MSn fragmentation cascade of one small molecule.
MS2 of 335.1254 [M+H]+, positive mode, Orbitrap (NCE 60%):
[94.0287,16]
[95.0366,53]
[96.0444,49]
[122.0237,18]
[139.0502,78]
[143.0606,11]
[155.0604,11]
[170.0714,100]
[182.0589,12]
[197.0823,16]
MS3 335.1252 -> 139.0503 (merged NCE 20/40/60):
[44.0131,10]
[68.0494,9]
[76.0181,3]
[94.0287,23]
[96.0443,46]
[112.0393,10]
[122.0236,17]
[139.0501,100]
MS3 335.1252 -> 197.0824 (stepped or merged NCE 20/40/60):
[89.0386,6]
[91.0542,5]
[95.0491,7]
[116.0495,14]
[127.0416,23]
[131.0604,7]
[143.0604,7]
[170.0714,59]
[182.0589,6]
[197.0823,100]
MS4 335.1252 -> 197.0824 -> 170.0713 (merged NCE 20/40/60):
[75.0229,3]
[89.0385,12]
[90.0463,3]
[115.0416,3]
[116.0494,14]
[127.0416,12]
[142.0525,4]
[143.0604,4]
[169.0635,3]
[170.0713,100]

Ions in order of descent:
C17H15N6O2+ -(C11H8N4)-> C6H7N2O2+
C17H15N6O2+ -(C6H6N2O2)-> C11H9N4+ -(CHN)-> C10H8N3+
Question: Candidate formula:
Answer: C17H14N6O2
Question: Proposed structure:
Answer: Cn1nc(-c2ccccc2)c2c(NC(=O)c3cncc(O)c3)[nH]nc21
